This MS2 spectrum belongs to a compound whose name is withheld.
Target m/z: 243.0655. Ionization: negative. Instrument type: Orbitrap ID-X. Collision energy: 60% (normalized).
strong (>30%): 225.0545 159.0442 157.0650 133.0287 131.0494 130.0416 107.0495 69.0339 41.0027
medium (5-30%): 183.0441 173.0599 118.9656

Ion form [M-H]-; neutral M computed as 243.0655 + 1.0073 = 244.0728.
With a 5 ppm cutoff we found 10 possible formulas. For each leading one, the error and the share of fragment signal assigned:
C9H13ClN4O2 +0.3 ppm, 67%
C8H13N4O3P +1.0 ppm, 86%
C7H9FN6O3 +3.1 ppm, 86%
C14H12O4 -3.2 ppm, 96%
C6H14ClFN4O3 -4.4 ppm, 78%
Fragments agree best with C14H12O4, which has 9 rings plus double bonds and a -3.2 ppm error.
Identify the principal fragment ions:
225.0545 C14H9O3-, loss of water (H2O)
133.0287 C8H5O2-, loss of C6H6O2
107.0495 C7H7O-, loss of C7H4O3
On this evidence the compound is Gnetol (C14H12O4), SMILES Oc1cc(O)cc(C=Cc2c(O)cccc2O)c1.
Stereochemistry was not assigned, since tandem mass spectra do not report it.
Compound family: Stilbenes
Organism(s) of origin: Gnetum ula, Gnetum montanum and 6 more
